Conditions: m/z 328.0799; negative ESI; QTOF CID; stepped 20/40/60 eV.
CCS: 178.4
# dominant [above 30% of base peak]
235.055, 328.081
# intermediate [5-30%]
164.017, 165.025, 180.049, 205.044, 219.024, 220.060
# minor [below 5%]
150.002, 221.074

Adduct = [M-H]-
Neutral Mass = 329.0868
Precursor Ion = C13H18N3O3S2-
Fragments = 221.074 C11H13N2OS-; 205.044 C10H9N2OS-; 150.002 C7H4NOS-
Formula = C13H19N3O3S2
Rdbe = 6
Groups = sulfonamide, thiophene, pyrimidine
Smiles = CN(C)S(=O)(=O)Cc1nc2sc(C(C)(C)C)cc2c(=O)[nH]1
